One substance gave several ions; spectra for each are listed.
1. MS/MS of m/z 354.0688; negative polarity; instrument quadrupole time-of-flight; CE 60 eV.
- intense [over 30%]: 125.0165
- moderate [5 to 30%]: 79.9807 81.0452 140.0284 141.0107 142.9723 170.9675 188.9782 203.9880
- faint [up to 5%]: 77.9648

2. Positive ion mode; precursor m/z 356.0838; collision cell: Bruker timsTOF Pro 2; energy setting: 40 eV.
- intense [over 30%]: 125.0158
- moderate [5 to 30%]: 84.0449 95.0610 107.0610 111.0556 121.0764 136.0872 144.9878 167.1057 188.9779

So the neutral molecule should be 355.0761 from 354.0688 as [M-H]-; 355.0765 from 356.0838 as [M+H]+.
Empirical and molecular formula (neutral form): C15H18ClN3O3S. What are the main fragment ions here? from the [M-H]- precursor, 188.9782 C7H6ClO2S-; 170.9675 C7H4ClOS-; 142.9723 C6H4ClS-; 125.0165 C7H6Cl-; 81.0452 C4H5N2-. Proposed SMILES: Cc1cc(Cl)ccc1S(=O)(=O)NC1CCOC1c1cnn(C)c1. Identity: 4-chloro-2-methyl-N-[(2R,3S)-2-(1-methyl-1H-pyrazol-4-yl)oxolan-3-yl]benzene-1-sulfonamide.
